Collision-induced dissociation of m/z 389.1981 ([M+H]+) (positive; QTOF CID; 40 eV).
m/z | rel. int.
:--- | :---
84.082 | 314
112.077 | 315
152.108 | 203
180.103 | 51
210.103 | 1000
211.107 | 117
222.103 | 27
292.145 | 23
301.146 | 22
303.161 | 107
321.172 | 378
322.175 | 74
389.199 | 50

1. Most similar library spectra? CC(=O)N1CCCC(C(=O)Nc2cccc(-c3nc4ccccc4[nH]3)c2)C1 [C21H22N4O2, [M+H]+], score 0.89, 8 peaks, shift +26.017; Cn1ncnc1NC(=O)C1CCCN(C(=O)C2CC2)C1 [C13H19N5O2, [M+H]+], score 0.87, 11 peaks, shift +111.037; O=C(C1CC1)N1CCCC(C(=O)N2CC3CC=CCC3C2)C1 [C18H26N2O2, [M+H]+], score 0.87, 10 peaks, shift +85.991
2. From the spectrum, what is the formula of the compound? C23H24N4O2
3. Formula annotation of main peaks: 321.172 C19H21N4O+; 303.161 C19H19N4+; 210.103 C13H12N3+; 180.103 C10H14NO2+; 152.108 C9H14NO+; 112.077 C6H10NO+; 84.082 C5H10N+
4. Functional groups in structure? amide; benzene ring; piperidine; imidazole
5. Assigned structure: c1ccc(-c2nc3ccccc3[nH]2)cc1NC(=O)C1CCCN(C(=O)C2CC2)C1
